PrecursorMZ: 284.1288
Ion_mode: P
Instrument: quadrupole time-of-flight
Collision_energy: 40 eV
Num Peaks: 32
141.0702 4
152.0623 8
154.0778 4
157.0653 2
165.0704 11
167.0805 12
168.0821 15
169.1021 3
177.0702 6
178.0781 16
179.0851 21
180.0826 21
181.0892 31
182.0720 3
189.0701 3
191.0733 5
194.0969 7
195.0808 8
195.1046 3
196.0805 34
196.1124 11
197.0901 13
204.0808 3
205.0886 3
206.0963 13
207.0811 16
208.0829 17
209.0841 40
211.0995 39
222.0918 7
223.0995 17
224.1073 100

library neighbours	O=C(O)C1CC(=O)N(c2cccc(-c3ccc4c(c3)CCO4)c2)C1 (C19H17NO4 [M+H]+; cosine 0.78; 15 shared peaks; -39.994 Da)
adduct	[M+H]+
formula	C17H17NO3
precursor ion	C17H18NO3+
smiles	COCC(=O)Nc1cccc(-c2ccc3c(c2)CCO3)c1
